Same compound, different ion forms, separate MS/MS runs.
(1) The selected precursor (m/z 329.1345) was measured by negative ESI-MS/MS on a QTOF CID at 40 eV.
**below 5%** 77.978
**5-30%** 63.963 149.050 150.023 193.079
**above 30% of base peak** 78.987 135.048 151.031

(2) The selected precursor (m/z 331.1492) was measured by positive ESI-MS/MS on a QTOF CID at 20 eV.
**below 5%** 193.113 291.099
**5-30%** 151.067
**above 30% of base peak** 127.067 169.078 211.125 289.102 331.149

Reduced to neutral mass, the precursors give 330.1418 from 329.1345 as [M-H]-; 330.1419 from 331.1492 as [M+H]+.
Question: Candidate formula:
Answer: C15H23FN2O3S
Question: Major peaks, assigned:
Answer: from the [M+H]+ precursor, 289.102 C12H18FN2O3S+; 211.125 C11H16FN2O+; 169.078 C8H10FN2O+; 151.067 C8H8FN2+; 127.067 C6H8FN2+
Question: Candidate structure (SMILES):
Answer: N(C(=O)CS(=O)(=O)C(C)(C)C)c1ccc(F)cc1NC(C)C
